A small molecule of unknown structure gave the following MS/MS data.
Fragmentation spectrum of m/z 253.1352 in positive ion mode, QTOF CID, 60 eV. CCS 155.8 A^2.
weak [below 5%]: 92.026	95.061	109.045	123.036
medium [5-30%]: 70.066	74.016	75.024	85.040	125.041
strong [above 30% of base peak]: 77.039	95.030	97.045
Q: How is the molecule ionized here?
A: [M+H]+
Q: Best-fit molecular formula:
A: C13H17FN2O2
Q: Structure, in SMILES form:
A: NC1CCN(C(=O)CCOc2ccccc2F)C1
